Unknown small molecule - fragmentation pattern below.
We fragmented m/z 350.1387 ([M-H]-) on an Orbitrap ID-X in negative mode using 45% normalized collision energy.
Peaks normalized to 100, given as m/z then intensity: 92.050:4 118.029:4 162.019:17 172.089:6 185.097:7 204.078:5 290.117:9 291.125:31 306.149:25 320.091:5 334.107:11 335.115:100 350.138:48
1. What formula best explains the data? C21H21NO4
2. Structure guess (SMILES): CC1(C)C(=O)C(C)(C)c2cc(C(=O)Nc3ccc(C(=O)O)cc3)ccc21
